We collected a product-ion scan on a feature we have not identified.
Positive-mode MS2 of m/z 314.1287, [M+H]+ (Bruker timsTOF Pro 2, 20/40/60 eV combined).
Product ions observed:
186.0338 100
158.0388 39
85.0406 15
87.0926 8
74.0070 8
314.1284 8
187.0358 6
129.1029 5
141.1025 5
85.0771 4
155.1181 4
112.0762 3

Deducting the [M+H]+ adduct from the precursor gives 314.1287 - 1.0073 = 313.1214 Da.
We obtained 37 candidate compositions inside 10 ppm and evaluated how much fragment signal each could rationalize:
C12H19N5O3S +1.8 ppm, 97%
C9H20FN5O4S -1.9 ppm, 97%
C11H21ClFN3O4 +3.1 ppm, 96%
Result: C12H19N5O3S (+1.8 ppm, RDBE 6). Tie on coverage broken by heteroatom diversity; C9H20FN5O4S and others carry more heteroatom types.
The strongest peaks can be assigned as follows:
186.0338 C6H8N3O2S+, loss of C6H12N2O
158.0388 C5H8N3OS+, loss of C7H12N2O2
129.1029 C6H13N2O+, loss of C6H7N3O2S
87.0926 C4H11N2+, loss of C8H9N3O3S
74.0070 C2H4NS+, loss of C10H16N4O3
The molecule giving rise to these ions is CC(=O)N1CCN(C(=O)C(C)Sc2n[nH]c(=O)n2C)CC1 (C12H19N5O3S).
